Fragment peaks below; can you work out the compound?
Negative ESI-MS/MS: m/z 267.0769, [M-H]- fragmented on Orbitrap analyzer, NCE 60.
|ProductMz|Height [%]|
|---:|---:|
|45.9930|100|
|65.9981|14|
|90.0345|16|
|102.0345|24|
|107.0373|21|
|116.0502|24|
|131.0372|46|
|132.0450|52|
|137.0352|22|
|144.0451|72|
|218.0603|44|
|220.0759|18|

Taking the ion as [M-H]-, the neutral mass is 267.0769 + 1.0073 = 268.0842 Da.
Even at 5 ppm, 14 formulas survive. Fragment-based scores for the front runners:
C9H13N6O2P +1.6 ppm, 86%
C15H12N2O3 -2.3 ppm, 100%
C8H9FN8O2 +3.5 ppm, 86%
Of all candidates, C15H12N2O3 explains the product ions best (-2.3 ppm, RDBE 11).
Consistent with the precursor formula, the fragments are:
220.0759 C15H10NO-, loss of HNO2
144.0451 C9H6NO-, loss of C6H5NO2
137.0352 C6H5N2O2-, loss of C9H6O
132.0450 C8H6NO-, loss of C7H5NO2
131.0372 C8H5NO-, loss of C7H6NO2
116.0502 C8H6N-, loss of C7H5NO3
107.0373 C6H5NO-, loss of C9H6NO2
90.0345 C6H4N-, loss of C9H7NO3
45.9930 NO2-, loss of C15H11NO
Putative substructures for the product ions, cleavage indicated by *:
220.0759 *c1cccc(NC=CC(=O)c2ccccc2)c1
144.0451 *NC=CC(=O)c1ccccc1
137.0352 *Nc1cccc([N+](=O)[O-])c1
116.0502 *C=CNc1cccc(*)c1
Structure: O=C(C=CNc1cccc([N+](=O)[O-])c1)c1ccccc1 (C15H12N2O3).
